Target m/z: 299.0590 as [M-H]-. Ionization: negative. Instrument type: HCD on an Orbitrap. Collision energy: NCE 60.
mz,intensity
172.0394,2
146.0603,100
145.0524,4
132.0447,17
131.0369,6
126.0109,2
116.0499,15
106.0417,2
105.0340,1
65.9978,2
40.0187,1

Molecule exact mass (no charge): 300.0666
Precursor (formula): C16H12ClN2O2-
What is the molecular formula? C16H13ClN2O2
Which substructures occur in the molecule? amide, benzene ring, aryl chloride
Molecular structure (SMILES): Cc1cccc2c(CC(=O)Nc3ccc(Cl)cc3)noc12
